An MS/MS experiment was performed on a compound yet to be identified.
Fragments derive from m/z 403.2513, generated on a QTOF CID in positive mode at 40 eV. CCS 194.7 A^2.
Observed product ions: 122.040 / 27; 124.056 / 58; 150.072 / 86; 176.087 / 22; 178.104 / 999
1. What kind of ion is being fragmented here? [M+H]+
2. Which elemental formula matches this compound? C22H31FN4O2
3. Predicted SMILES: CN(C(=O)CCCc1nc(C(C)(C)C)no1)C1CCN(c2cccc(F)c2)CC1
